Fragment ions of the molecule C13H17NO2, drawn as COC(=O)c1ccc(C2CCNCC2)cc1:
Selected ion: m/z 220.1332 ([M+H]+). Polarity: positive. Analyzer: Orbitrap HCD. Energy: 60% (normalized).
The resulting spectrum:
Mz 55.0543, intensity 49 / Mz 56.0496, intensity 100 / Mz 84.0810, intensity 45 / Mz 91.0544, intensity 34 / Mz 105.0702, intensity 17 / Mz 121.0652, intensity 20 / Mz 129.0704, intensity 17 / Mz 149.0604, intensity 20
